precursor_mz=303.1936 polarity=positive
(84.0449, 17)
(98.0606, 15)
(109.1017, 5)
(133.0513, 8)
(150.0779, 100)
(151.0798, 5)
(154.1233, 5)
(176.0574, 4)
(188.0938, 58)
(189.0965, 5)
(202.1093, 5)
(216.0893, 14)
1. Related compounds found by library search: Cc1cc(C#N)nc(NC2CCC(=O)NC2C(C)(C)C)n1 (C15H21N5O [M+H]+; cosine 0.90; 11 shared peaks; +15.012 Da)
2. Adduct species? [M+H]+
3. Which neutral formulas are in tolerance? C12H23FN6O2 (-1.1 ppm), C15H22N6O (+2.7 ppm), C17H28F2S (-5.5 ppm), C20H24F2 (+5.7 ppm), C17H31ClS (+9.3 ppm); 17 CHNOPSFCl formulas within 10 ppm
4. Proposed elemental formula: C15H22N6O
5. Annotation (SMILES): Cn1ncc2c(NC3CCC(=O)NC3C(C)(C)C)ncnc21
6. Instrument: Bruker timsTOF Pro 2
7. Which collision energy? 40 eV
8. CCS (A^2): 174.7
